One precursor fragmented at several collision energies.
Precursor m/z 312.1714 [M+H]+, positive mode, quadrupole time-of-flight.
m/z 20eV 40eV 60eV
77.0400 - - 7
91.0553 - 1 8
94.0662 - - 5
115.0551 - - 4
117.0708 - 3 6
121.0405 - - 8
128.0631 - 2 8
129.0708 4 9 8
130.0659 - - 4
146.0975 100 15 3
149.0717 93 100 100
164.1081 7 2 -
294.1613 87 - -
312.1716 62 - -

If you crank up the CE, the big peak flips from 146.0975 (C10H12N+) to 149.0717 (C8H9N2O+).
Fragments	294.1613 C18H20N3O+; 149.0717 C8H9N2O+; 146.0975 C10H12N+
Formula	C18H21N3O2
Smiles	O=C(c1[nH]nc2c1CCCC2)N1CCc2ccccc2C1CO
